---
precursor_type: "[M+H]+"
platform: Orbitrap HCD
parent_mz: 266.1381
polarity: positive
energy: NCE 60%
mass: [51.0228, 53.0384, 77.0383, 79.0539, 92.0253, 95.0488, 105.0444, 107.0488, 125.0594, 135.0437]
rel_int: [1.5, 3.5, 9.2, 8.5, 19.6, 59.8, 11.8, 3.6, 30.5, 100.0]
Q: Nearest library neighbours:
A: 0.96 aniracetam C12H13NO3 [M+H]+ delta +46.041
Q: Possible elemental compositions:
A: C14H19NO4 (-2.2 ppm), C15H20FNS (+2.9 ppm), C7H19N7O2S (-4.8 ppm); 7 CHNOPSFCl formulas within 5 ppm
Q: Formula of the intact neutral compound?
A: C14H19NO4
Q: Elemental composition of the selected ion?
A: C14H20NO4+
Q: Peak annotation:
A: 135.0437 C8H7O2+, 125.0594 C7H9O2+, 95.0488 C6H7O+, 92.0253 C6H4O+, 77.0383 C6H5+
Q: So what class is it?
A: Carboxylic acids and derivatives / Amino acids, peptides, and analogues
Q: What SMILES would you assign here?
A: COc1ccc(C(=O)NC(CC(C)C)C(=O)O)cc1
